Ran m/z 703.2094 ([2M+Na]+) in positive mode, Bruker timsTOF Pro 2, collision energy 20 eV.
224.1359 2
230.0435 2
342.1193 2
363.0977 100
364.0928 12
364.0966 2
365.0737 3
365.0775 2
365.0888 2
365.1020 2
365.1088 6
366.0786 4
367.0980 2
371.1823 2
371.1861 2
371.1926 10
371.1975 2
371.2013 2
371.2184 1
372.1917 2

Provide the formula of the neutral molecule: C15H20N2O5S
Give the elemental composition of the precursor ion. C30H40N4NaO10S2+
